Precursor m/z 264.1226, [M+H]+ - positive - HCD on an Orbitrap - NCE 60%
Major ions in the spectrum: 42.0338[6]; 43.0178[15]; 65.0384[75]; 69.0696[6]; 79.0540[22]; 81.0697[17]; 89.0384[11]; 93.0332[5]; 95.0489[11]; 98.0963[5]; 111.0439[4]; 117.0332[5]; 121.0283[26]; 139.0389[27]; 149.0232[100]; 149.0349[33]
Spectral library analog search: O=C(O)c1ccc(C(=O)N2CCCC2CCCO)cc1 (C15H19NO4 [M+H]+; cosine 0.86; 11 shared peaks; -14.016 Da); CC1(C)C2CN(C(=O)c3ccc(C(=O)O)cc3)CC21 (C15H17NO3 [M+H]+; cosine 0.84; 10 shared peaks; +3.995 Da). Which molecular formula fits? C14H17NO4. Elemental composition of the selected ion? C14H18NO4+. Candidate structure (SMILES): CC1(C)OCCC1NC(=O)c1ccc(C(=O)O)cc1.
